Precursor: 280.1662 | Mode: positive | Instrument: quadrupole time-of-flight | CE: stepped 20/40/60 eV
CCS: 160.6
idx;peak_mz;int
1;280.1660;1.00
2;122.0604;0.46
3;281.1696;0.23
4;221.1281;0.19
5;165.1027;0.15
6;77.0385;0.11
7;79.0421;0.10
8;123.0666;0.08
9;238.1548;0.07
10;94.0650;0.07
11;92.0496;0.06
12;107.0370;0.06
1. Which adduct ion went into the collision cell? [M+H]+
2. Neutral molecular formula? C14H21N3O3
3. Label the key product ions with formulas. 238.1548 C12H20N3O2+, 221.1281 C12H17N2O2+, 165.1027 C9H13N2O+, 122.0604 C7H8NO+, 94.0650 C6H8N+, 92.0496 C6H6N+, 79.0421 C5H5N+, 77.0385 C6H5+
4. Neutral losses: C2H2O (ketene) to 238.1548
5. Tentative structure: O=C(C)NCC1CN(Cc2cccc(OC)n2)CCO1
